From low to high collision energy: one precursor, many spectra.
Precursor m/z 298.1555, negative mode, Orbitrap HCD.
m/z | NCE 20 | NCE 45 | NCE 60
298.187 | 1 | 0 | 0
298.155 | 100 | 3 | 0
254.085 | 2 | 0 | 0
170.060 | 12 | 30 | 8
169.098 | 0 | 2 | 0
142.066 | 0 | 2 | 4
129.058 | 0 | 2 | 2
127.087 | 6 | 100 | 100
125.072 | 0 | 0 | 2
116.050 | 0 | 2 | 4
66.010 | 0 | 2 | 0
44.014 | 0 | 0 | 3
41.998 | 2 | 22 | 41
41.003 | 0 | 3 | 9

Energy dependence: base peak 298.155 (C17H20N3O2-) at low CE -> 127.087 (C6H11N2O-) at high CE.
ADDUCT: [M-H]-
FRAGMENTS: 170.060 C11H8NO-, 127.087 C6H11N2O-, 41.998 CNO-
FORMULA: C17H21N3O2
SMILES: NC(=O)C1CCCCN1C(=O)CCc1ccc2[nH]ccc2c1
